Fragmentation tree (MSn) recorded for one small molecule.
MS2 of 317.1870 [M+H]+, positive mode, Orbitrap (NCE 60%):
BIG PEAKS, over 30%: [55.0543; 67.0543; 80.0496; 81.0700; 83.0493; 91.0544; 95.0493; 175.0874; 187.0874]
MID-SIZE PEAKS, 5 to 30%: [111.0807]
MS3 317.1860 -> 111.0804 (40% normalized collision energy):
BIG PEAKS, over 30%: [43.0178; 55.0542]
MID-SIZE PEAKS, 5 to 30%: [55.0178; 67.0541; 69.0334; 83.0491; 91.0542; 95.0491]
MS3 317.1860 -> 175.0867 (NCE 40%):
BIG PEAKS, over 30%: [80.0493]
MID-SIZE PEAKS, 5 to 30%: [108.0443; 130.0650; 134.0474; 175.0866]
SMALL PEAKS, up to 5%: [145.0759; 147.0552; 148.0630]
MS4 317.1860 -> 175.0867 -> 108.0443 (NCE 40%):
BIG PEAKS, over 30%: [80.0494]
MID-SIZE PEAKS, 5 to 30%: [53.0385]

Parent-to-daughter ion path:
C18H25N2O3+ -(C11H14N2O2)-> C7H11O+
C18H25N2O3+ -(C8H14O2)-> C10H11N2O+
1. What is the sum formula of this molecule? C18H24N2O3
2. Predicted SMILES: COCC(Nc1ccc2nc(C3CC3)oc2c1)C1CCOCC1
3. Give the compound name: 2-cyclopropyl-N-[2-methoxy-1-(oxan-4-yl)ethyl]-1,3-benzoxazol-6-amine
